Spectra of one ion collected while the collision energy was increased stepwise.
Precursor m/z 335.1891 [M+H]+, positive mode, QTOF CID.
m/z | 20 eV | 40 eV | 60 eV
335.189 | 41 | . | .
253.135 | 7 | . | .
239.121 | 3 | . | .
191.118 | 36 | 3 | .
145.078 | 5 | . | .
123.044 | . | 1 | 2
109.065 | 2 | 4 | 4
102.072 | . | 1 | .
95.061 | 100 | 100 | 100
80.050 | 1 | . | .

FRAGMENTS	191.118 C11H15N2O+
FORMULA	C17H23FN4O2
SMILES	Cc1cc(C)c(C(=O)NCC2CC(F)CN2Cc2cnn(C)c2)o1
